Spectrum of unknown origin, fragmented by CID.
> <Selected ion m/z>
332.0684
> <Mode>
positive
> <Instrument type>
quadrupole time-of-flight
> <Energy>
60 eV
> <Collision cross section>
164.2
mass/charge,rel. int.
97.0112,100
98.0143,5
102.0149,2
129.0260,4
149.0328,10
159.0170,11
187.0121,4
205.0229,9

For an [M+H]+ ion, the uncharged species has mass 332.0684 - 1.0073 = 331.0611 Da.
Candidates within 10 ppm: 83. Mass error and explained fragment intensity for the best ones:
C9H14N7O3PS -1.6 ppm, 100%
C10H14ClN7O2S -2.1 ppm, 100%
C13H12F3N3O2S +2.7 ppm, 100%
C11H9N9O2S +3.4 ppm, 100%
C15H13N3O4S -4.7 ppm, 100%
Both C13H12F3N3O2S and C11H9N9O2S account for the product ions equally. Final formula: C13H12F3N3O2S (+2.7 ppm, RDBE 8).
The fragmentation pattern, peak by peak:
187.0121 C7H2F3N2O+, loss of C6H11NOS
159.0170 C6H2F3N2+, loss of C7H11NO2S
149.0328 C5H4F3N2+, loss of C8H9NO2S
129.0260 C5H3F2N2+, loss of C8H10FNO2S
97.0112 C5H5S+, loss of C8H8F3N3O2
Which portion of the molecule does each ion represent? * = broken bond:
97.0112 *Cc1ccsc1
Correct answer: CN(Cc1ccsc1)C(=O)Nc1cc(C(F)(F)F)c[nH]c1=O with formula C13H12F3N3O2S
